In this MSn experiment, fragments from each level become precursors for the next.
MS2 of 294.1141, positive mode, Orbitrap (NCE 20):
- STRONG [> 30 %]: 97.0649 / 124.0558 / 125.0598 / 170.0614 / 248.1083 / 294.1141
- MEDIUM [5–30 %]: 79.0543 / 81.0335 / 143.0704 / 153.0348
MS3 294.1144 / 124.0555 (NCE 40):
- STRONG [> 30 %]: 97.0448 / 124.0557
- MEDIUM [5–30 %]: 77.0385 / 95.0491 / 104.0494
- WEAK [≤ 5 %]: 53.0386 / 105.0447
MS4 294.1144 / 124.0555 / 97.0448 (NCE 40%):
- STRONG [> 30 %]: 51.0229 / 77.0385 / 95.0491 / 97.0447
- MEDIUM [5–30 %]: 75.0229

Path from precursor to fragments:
C15H17FNO4+, minus C8H10O4 gives C7H7FN+, minus CHN gives C6H6F+
Adduct: [M+H]+
Formula: C15H16FNO4
Smiles: O=C(O)C(NC(=O)C1CC2CCC1O2)c1ccccc1F
